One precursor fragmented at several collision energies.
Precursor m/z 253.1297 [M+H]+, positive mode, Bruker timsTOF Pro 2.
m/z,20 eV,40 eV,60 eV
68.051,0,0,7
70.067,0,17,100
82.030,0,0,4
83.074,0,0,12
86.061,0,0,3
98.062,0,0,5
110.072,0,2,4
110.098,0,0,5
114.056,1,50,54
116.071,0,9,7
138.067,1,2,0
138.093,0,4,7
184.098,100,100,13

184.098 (C9H14NO3+) is most intense at low collision energy but is overtaken by 70.067 (C4H8N+) at high collision energy.
Q: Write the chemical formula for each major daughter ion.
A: 184.098 C9H14NO3+; 114.056 C5H8NO2+; 83.074 C5H9N+; 70.067 C4H8N+
Q: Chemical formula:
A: C11H16N4O3
Q: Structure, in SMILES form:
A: O=C(O)C1CCCN1C(=O)CCCn1cncn1
